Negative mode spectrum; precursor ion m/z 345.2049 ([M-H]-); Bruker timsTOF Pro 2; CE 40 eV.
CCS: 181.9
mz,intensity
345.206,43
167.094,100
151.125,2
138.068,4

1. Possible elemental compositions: C17H26N6O2 (+1.3 ppm), C19H32F2OS (-5.8 ppm), C12H24F2N10 (-9.2 ppm); 28 CHNOPSFCl formulas within 10 ppm
2. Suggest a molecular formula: C17H26N6O2
3. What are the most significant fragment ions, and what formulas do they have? 167.094 C7H11N4O-, 138.068 C6H8N3O-
4. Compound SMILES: CCC(CC)n1ncc(C(=O)N2CCCC(c3nc(=O)[nH][nH]3)C2)c1C
